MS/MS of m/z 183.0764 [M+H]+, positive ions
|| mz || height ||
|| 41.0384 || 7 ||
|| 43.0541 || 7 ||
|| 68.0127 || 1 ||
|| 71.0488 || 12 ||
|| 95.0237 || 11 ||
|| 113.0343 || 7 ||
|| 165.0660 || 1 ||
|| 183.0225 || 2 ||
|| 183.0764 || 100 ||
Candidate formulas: C8H10N2O3 (-0.1 ppm), C6H12F2N2S (+1.1 ppm)
Which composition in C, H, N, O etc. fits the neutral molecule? C8H10N2O3
Major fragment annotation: 113.0343 C4H5N2O2+, 95.0237 C4H3N2O+, 71.0488 C4H7O+, 43.0541 C3H7+, 41.0384 C3H5+
Proposed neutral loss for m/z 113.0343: C4H6O
Tentative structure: O=C(O)c1cn(C2CCOC2)cn1
Which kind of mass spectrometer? Orbitrap ID-X
CE: stepped or merged NCE 20/45/60
